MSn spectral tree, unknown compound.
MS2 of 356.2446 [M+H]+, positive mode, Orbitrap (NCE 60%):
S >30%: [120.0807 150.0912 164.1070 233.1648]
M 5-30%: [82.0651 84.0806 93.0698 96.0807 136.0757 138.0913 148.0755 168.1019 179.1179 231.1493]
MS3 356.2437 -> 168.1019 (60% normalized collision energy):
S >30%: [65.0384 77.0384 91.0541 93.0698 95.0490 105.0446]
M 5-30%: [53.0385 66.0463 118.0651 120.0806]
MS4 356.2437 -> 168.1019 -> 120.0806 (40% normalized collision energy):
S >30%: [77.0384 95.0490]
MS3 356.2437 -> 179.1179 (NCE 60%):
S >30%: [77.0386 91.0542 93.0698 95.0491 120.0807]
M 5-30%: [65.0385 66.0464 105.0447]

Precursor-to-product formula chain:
C20H30N5O+ -(C10H15N3)-> C10H15N2O+
FORMULA: C20H29N5O
SMILES: COc1c(C)cnc(CN2CCCC(N(C)c3ncc(C)cn3)C2)c1C
